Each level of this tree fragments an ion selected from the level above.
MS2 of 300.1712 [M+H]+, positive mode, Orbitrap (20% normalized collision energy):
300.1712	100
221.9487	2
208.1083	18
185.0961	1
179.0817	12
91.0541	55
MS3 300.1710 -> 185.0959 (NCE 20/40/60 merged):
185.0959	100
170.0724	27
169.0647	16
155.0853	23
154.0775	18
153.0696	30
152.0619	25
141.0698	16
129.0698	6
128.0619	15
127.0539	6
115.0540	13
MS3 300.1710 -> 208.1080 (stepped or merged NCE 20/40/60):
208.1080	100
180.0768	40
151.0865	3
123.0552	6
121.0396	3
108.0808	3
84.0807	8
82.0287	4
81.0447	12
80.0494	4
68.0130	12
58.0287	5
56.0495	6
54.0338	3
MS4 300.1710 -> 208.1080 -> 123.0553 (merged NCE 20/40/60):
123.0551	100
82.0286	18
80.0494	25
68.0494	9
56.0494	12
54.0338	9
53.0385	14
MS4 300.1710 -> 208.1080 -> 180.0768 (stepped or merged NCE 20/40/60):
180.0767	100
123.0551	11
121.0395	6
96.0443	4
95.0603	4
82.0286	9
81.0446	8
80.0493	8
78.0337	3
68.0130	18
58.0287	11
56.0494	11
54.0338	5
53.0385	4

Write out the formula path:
C17H22N3O2+ -(C7H8)-> C10H14N3O2+ -(C4H7NO)-> C6H7N2O+
C17H22N3O2+ -(C7H8)-> C10H14N3O2+ -(C2H4)-> C8H10N3O2+
Q: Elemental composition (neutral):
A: C17H21N3O2
Q: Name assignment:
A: 1-benzyl-3-methyl-6-piperidin-1-ylpyrimidine-2,4-dione
Q: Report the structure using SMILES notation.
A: Cn1c(=O)cc(N2CCCCC2)n(Cc2ccccc2)c1=O
